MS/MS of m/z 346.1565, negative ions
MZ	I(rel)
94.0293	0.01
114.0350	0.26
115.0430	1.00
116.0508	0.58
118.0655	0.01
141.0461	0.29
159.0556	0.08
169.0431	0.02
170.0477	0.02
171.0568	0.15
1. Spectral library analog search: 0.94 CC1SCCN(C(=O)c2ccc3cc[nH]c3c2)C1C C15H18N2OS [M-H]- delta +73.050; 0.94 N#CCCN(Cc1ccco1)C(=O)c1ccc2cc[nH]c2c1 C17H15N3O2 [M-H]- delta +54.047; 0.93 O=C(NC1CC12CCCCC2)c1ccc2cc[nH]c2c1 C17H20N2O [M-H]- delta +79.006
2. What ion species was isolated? [M-H]-
3. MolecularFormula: C21H21N3O2
4. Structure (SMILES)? c1cc(C(=O)NC(Cc2ccccc2)C(=O)NC2CC2)cc2[nH]ccc12
5. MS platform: Bruker timsTOF Pro 2
6. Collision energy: 60 eV
7. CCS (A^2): 192.9
